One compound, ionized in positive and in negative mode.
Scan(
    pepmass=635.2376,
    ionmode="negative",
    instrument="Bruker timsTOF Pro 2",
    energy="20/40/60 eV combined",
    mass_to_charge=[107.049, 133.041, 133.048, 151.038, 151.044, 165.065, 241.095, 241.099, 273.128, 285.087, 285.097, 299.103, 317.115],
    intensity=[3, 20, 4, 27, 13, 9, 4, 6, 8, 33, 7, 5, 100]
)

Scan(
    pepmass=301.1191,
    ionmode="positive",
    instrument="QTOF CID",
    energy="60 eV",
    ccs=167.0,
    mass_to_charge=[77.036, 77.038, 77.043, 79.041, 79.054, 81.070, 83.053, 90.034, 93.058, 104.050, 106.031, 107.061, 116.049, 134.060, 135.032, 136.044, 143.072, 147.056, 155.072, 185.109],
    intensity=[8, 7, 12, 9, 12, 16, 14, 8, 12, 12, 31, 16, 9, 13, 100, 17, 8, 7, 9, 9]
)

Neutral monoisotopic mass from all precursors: 318.1224 from 635.2376 as [2M-H]-; 318.1224 from 301.1191 as [M+H-H2O]+.
Formula: C16H18N2O5
Fragments: from the [M+H-H2O]+ precursor, 135.032 C7H5NO2+; 134.060 C8H8NO+; 107.061 C6H7N2+; 106.031 C6H4NO+; 81.070 C6H9+
Smiles: COC(=O)Nc1cccc(NC(=O)C2CC=CCC2C(=O)O)c1
Name: 6-({3-[(methoxycarbonyl)amino]phenyl}carbamoyl)cyclohex-3-ene-1-carboxylic acid
